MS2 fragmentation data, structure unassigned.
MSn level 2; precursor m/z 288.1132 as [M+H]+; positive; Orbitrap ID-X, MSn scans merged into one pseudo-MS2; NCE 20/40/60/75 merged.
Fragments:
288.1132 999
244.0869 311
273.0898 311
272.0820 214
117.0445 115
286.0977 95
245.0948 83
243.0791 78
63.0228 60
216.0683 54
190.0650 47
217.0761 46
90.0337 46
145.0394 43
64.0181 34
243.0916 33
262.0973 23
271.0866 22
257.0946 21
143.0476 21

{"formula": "C18H13N3O", "name": "Parvine", "smiles": "c1nccc2cc3n(c(=O)c12)CCc1c-3[nH]c2ccccc12", "reported_from": "Sarcocephalus latifolius, Sarcocephalus pobeguinii and 2 more"}
